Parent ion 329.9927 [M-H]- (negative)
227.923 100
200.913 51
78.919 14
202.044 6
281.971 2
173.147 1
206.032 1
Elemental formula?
C11H14BrN3O2S
Interpreted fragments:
227.923 C6H3BrN3S-; 202.044 C10H8N3S-; 78.919 Br-
Which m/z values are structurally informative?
78.919 = bromide
Compound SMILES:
CC(CO)(CO)CNc1ncc2scc(Br)c2n1
What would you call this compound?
2-[({7-bromothieno[3,2-d]pyrimidin-2-yl}amino)methyl]-2-methylpropane-1,3-diol
Instrument:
Bruker timsTOF Pro 2
Which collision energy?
40 eV
CCS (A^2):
163.6
